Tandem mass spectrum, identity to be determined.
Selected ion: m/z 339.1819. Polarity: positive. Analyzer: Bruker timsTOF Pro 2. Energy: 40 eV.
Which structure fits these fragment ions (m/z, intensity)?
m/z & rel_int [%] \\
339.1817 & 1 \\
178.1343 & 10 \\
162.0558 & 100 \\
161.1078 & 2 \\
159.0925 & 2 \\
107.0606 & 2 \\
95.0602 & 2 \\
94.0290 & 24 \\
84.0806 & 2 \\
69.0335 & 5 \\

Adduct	[M+H]+
Formula	C19H22N4O2
Smiles	Cc1oc(-c2ccco2)nc1CN1CCC(CNc2ccccn2)C1
